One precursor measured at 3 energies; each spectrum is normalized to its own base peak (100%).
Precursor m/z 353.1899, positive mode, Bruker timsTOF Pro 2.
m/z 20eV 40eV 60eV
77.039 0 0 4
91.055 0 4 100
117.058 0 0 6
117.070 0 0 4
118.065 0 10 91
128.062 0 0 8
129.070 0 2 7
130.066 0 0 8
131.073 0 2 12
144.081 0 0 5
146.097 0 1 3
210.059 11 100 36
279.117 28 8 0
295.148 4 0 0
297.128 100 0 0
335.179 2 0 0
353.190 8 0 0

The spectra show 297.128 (C14H21N2O3S+) as the strongest signal at low energy, with 91.055 (C7H7+) taking its place at high energy.
Precursor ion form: [M+H]+. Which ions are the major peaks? 297.128 C14H21N2O3S+, 279.117 C14H19N2O2S+, 210.059 C10H12NO2S+, 131.073 C9H9N+, 118.065 C8H8N+, 91.055 C7H7+. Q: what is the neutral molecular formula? C18H28N2O3S. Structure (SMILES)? CC1(C)CC(NCc2cccc(N3CCCS3(=O)=O)c2)C(C)(C)O1. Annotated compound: 2-(3-{[(2,2,5,5-tetramethyloxolan-3-yl)amino]methyl}phenyl)-1lambda6,2-thiazolidine-1,1-dione.
